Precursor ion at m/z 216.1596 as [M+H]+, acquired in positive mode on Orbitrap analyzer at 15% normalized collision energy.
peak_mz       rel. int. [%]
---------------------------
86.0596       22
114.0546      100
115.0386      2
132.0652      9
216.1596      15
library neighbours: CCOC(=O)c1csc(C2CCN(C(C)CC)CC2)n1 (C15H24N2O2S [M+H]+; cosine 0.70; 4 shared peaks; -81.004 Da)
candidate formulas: C11H21NO3 (+0.8 ppm)
formula: C11H21NO3
fragments: 132.0652 C5H10NO3+, 114.0546 C5H8NO2+, 86.0596 C4H8NO+
smiles: CCCCCCOC(=O)CCC(=O)CN
name: Hexaminolevulinate
